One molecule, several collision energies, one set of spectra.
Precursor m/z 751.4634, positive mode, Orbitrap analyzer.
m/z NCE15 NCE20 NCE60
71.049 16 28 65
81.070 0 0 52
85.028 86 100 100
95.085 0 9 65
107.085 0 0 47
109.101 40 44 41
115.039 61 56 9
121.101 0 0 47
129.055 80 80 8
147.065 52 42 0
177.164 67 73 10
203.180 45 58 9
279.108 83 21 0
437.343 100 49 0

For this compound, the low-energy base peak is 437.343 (C30H45O2+) and the high-energy base peak is 85.028 (C4H5O2+).
1. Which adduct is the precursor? [M+H]+
2. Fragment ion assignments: 437.343 C30H45O2+; 279.108 C11H19O8+; 203.180 C15H23+; 177.164 C13H21+; 147.065 C6H11O4+; 129.055 C6H9O3+; 121.101 C9H13+; 115.039 C5H7O3+
3. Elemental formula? C41H66O12
4. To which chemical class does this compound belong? Prenol lipids / Triterpenoids
5. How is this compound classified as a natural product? Terpenoids / Triterpenoids
6. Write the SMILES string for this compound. C=C(C)C1CCC2(C(=O)O)CCC3(C)C(CCC4C5(C)CCC(OC6OCC(O)C(O)C6OC6OC(C)C(O)C(O)C6O)C(C)(CO)C5CCC43C)C12
7. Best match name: Pulchinenoside A
